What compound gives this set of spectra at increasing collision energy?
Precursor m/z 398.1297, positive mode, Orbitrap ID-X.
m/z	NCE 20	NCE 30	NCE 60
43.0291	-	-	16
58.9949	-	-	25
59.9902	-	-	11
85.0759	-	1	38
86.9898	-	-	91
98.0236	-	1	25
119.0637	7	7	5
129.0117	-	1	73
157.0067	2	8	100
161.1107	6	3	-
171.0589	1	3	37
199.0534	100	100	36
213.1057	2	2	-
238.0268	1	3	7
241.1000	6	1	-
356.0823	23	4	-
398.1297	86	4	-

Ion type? [M+H]+
Formula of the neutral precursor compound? C18H24ClN3O3S
What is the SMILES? COc1ccc(Cl)cc1NC(=O)CC1SC(=NC(C)C)N(C(C)C)C1=O
